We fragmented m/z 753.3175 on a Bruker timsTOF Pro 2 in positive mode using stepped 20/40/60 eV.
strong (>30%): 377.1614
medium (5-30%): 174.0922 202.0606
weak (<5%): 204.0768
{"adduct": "[2M+H]+", "formula": "C21H20N4O3", "smiles": "Cn1cc(-n2cc(C(=O)N3Cc4ccc(O)cc4C4(CC4)C3)ccc2=O)cn1"}
